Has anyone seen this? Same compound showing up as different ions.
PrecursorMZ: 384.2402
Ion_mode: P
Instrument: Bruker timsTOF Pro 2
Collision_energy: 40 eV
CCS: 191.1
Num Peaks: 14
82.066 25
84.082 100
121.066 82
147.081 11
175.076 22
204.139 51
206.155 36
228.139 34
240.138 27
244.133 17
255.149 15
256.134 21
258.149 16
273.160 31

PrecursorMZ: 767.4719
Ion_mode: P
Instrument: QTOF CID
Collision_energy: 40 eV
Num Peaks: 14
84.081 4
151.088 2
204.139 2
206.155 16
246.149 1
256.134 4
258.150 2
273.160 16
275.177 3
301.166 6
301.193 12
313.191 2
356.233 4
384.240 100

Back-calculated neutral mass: 383.2329 from 384.2402 as [M+H]+, 383.2323 from 767.4719 as [2M+H]+.
- Chemical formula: C21H29N5O2
- Give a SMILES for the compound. COc1ccc(CC2CCCCN2C(=O)c2cn(C3CCNCC3)nn2)cc1
